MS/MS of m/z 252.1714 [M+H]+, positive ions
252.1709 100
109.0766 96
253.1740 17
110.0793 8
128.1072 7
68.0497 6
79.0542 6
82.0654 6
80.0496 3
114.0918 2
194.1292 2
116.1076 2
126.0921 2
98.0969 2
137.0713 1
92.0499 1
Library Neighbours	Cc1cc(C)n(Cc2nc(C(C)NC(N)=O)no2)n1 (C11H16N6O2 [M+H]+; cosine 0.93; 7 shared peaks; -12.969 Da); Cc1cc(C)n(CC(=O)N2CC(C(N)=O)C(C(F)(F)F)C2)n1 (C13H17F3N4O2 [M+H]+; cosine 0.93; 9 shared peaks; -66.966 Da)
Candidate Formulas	C13H21N3O2 (+3.0 ppm), C11H26NO3P (-3.6 ppm), C12H26ClNO2 (-4.3 ppm), C8H22ClN7 (+6.4 ppm); 5 CHNOPSFCl formulas within 10 ppm
Formula	C13H21N3O2
Fragments	128.1072 C7H14NO+, 109.0766 C6H9N2+, 82.0654 C5H8N+, 80.0496 C5H6N+, 79.0542 C6H7+, 68.0497 C4H6N+
Smiles	C1OC(C)CN(C(=O)Cn2nc(C)cc2C)C1C
Instrument	Bruker timsTOF Pro 2
Collision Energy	stepped 20/40/60 eV
Ccs	159.9
